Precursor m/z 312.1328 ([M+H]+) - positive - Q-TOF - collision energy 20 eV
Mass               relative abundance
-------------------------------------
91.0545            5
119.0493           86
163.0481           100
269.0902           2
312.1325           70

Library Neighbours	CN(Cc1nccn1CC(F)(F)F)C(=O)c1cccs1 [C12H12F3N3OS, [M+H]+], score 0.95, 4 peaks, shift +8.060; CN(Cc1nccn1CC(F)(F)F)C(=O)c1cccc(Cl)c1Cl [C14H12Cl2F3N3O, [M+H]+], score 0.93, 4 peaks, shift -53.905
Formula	C15H16F3N3O
Precursor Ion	C15H17F3N3O+
Fragments	163.0481 C6H6F3N2+; 119.0493 C8H7O+; 91.0545 C7H7+
Smiles	Cc1cccc(C(=O)N(C)Cc2nccn2CC(F)(F)F)c1
Name	N,3-dimethyl-N-{[1-(2,2,2-trifluoroethyl)-1H-imidazol-2-yl]methyl}benzamide
